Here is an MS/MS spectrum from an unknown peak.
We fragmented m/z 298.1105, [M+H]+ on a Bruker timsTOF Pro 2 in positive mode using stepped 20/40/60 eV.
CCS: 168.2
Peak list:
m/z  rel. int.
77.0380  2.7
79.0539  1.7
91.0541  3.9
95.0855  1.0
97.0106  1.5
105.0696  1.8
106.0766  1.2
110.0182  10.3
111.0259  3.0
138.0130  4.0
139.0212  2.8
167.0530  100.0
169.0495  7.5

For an [M+H]+ ion, the uncharged species has mass 298.1105 - 1.0073 = 297.1032 Da.
Accurate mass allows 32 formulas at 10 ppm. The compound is C14H19NO4S (-0.9 ppm, 6 rings plus double bonds).
Formulas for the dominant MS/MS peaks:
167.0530 C9H11OS+, loss of C5H9NO3
138.0130 C7H6OS+, loss of C7H14NO3
110.0182 C6H6S+, loss of C8H14NO4
Note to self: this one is CCCc1cc(C(=O)N2CCOCC2C(=O)O)sc1C, C14H19NO4S.
A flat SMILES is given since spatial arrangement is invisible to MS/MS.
